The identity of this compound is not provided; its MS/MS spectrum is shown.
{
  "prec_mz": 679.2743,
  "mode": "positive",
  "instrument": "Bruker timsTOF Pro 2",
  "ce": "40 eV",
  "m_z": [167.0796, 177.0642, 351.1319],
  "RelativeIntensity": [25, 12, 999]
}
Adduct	[2M+Na]+
Formula	C18H20N2O4
Smiles	N1(C(=O)COc2ccc3ccccc3c2)CC(OC)CC1C(N)=O
